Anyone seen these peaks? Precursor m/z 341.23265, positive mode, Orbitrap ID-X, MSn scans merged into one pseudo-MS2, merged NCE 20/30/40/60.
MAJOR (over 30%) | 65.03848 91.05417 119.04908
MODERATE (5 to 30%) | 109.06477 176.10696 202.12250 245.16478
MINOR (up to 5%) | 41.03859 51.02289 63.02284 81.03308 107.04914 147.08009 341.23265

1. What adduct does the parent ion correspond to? [M+H]+
2. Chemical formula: C20H28N4O
3. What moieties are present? amide, tertiary amine, benzene ring, pyrazole
4. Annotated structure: Cc1cc(C)n(CCN2CCCN(C(=O)c3ccccc3C)CC2)n1
